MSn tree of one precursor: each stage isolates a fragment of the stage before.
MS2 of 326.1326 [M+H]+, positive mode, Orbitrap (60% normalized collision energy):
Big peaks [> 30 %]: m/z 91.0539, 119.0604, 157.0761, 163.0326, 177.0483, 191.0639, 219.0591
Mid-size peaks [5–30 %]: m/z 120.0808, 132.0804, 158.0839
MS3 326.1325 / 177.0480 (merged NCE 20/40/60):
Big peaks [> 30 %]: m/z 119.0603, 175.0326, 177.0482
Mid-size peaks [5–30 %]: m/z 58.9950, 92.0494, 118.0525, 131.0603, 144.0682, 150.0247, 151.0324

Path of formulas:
C18H20N3OS+, minus C9H11NO gives C9H9N2S+
FORMULA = C18H19N3OS
SMILES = CCn1c(SCC(=O)Nc2ccc(C)cc2)nc2ccccc21
